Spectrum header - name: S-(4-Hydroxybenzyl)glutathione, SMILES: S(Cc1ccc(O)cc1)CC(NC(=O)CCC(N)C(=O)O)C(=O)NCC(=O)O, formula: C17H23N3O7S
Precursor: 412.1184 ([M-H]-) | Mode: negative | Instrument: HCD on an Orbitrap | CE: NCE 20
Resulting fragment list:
* 128.0355: 2
* 143.0464: 2
* 254.0783: 4
* 272.0888: 11
* 288.0659: 6
* 306.0765: 100
* 412.1181: 6
